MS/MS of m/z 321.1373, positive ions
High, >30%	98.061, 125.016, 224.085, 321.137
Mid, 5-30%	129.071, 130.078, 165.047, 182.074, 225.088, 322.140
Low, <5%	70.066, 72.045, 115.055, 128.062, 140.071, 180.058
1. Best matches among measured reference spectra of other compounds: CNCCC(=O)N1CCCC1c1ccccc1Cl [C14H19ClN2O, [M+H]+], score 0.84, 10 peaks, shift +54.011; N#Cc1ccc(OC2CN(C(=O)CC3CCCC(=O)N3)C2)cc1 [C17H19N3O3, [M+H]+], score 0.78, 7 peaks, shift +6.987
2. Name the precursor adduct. [M+H]+
3. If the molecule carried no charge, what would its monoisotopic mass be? 320.1292
4. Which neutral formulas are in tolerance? C8H23ClFN6O2P (+2.4 ppm), C17H21ClN2O2 (+2.7 ppm), C7H19ClF2N8O2 (+4.0 ppm); 50 CHNOPSFCl formulas within 10 ppm
5. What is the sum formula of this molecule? C17H21ClN2O2
6. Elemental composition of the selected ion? C17H22ClN2O2+
7. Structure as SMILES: c1ccc(CC2CN(C(=O)CC3CCCC(=O)N3)C2)c(Cl)c1
8. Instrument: Bruker timsTOF Pro 2
9. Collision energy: stepped 20/40/60 eV
10. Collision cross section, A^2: 181.6
